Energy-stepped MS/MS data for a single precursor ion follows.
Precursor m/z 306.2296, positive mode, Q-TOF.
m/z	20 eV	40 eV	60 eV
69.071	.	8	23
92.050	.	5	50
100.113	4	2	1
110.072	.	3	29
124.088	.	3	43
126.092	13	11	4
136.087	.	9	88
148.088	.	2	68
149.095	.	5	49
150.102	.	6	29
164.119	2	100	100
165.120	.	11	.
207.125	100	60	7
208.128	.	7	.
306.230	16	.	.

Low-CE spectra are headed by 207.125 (C10H15N4O+); high-CE spectra are headed by 164.119 (C9H14N3+).
Question: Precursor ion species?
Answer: [M+H]+
Question: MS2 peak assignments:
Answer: 207.125 C10H15N4O+, 164.119 C9H14N3+, 150.102 C8H12N3+, 148.088 C8H10N3+, 136.087 C7H10N3+, 126.092 C7H12NO+, 124.088 C6H10N3+, 110.072 C5H8N3+
Question: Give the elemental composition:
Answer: C16H27N5O
Question: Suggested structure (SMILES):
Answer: CCc1nc(C2CCN(C(=O)N(C)C3CCCC3)CC2)n[nH]1
Question: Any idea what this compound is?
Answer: N-cyclopentyl-4-(5-ethyl-1H-1,2,4-triazol-3-yl)-N-methylpiperidine-1-carboxamide
